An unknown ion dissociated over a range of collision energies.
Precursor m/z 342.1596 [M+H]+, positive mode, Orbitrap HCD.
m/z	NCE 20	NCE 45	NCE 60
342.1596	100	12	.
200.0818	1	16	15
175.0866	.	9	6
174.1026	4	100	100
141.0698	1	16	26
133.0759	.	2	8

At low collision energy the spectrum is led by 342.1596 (C22H20N3O+); at high energy, 174.1026 (C10H12N3+) takes over.
FRAGMENTS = 200.0818 C11H10N3O+, 174.1026 C10H12N3+, 141.0698 C11H9+
FORMULA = C22H19N3O
SMILES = Cc1nc2ccc(NC(=O)Cc3cccc4ccccc34)cc2nc1C
